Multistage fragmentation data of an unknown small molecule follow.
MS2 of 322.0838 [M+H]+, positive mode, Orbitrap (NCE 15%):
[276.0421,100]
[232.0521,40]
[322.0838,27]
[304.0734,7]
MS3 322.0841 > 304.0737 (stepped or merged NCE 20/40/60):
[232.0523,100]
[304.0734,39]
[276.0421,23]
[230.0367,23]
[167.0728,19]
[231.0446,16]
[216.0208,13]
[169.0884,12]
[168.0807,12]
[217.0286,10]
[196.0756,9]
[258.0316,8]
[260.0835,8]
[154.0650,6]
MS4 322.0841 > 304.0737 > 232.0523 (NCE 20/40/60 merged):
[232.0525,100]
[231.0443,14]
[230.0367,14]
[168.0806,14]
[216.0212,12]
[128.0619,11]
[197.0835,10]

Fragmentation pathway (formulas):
C16H17ClNO4+ -(H2O)-> C16H15ClNO3+ -(C3H4O2)-> C13H11ClNO+
formula: C16H16ClNO4
smiles: c1cc(C(=O)O)c(-c2cc(C(=O)OCC)c(C)n2C)cc1Cl
